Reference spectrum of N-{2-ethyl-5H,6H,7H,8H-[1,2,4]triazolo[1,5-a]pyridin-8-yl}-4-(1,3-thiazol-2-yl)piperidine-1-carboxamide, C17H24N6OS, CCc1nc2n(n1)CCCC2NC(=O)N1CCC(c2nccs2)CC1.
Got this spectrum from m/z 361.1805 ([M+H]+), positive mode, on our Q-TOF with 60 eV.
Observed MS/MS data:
# W (below 5%)
82.065 [C5H8N+] / 86.006 [C3H4NS+] / 112.022 [C5H6NS+] / 118.066 / 122.097 / 126.037 [C6H8NS+] / 167.064 [C8H11N2S+] / 193.108 [C9H13N4O+]
# M (5-30%)
68.050 [C4H6N+] / 83.061 [C4H7N2+] / 98.006 [C4H4NS+] / 123.014 [C6H5NS+] / 124.022 [C6H6NS+] / 136.022 [C7H6NS+] / 137.029 [C7H7NS+] / 150.038 [C8H8NS+] / 169.080 [C8H13N2S+] / 195.059 [C9H11N2OS+]
# S (above 30% of base peak)
150.103 [C8H12N3+] / 152.053 [C8H10NS+]
